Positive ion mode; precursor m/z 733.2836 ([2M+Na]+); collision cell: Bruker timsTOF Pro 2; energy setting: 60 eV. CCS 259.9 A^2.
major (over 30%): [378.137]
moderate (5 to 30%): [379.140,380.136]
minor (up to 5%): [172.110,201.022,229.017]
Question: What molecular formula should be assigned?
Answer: C18H21N5OS
Question: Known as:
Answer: N-benzyl-2-({1-methyl-1H-pyrazolo[3,4-d]pyrimidin-4-yl}sulfanyl)-N-(propan-2-yl)acetamide
Question: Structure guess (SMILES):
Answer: CC(C)N(Cc1ccccc1)C(=O)CSc1ncnc2c1cnn2C
